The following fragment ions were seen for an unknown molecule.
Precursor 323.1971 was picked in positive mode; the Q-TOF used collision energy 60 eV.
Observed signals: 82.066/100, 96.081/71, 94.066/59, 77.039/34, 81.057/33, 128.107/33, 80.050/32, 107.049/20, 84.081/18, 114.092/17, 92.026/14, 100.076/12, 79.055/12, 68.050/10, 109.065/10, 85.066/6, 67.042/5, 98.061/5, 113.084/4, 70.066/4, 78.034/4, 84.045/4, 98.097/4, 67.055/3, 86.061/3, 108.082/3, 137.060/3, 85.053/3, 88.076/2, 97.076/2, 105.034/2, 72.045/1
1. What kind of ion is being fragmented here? [M+H]+
2. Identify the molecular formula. C17H26N2O4
3. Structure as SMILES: CN1CC(OC)CC1CN(C)C(=O)COc1cccc(OC)c1
